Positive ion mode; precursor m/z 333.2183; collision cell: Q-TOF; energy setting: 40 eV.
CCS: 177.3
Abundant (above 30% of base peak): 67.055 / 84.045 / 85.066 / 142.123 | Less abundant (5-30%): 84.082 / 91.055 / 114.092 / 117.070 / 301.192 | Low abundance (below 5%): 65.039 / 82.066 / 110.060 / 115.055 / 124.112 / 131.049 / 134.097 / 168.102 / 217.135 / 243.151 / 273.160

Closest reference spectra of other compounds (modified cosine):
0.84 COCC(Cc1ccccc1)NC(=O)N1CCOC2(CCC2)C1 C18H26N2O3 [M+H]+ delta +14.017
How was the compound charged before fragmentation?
[M+H]+
Q: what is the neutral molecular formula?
C19H28N2O3
Which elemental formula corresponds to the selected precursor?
C19H29N2O3+
Substructure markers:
91.055 = benzyl/tropylium
RDBE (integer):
7
Translate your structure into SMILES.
COCC(Cc1ccccc1)NC(=O)N1CC2(CCC2)OCC1C
